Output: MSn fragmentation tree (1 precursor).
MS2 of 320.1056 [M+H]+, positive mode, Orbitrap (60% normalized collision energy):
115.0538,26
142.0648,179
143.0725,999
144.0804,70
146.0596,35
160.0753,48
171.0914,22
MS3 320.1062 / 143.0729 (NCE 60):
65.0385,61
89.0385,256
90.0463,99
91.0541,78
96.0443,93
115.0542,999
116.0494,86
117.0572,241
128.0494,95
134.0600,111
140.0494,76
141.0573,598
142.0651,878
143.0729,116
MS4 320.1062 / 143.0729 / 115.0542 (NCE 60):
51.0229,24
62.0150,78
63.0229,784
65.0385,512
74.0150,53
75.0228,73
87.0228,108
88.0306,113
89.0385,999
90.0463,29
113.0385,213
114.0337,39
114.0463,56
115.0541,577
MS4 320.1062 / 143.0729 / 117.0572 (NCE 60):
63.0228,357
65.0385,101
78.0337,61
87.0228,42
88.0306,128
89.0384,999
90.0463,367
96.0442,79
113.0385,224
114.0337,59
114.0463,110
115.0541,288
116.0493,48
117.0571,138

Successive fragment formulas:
C15H18N3O3S+, minus C5H9N2O3S gives C10H9N+, minus CH2N gives C9H7+
C15H18N3O3S+, minus C5H9N2O3S gives C10H9N+, minus C2H2 gives C8H7N+
formula	C15H17N3O3S
smiles	Cc1ccc(S(=O)(=O)N(C)C2CCNC2=O)c2cccnc12
name	N,8-dimethyl-N-(2-oxopyrrolidin-3-yl)quinoline-5-sulfonamide
